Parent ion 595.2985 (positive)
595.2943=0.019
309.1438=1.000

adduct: [2M+Na]+
formula: C14H18N6O
fragments: 309.1438 C14H18N6NaO+
instrument: Bruker timsTOF Pro 2
collision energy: 20 eV
ccs: 235.9
